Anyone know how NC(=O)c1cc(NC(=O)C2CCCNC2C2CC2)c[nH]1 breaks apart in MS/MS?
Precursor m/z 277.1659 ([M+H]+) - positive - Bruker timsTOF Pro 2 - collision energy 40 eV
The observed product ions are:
[67.0546,3] = C5H7+ | [70.0658,3] = C4H8N+ | [81.0451,11] = C4H5N2+ | [81.0702,4] = C6H9+ | [82.0654,8] = C5H8N+ | [83.0603,3] = C4H7N2+ | [107.0238,13] = C5H3N2O+ | [109.0400,71] = C5H5N2O+ | [124.1122,14] = C8H14N+ | [135.0191,11] = C6H3N2O2+ | [152.1083,13] = C9H14NO+ | [161.0698,2] = C9H9N2O+ | [191.0820,100] = C10H11N2O2+ | [260.1396,6] = C14H18N3O2+
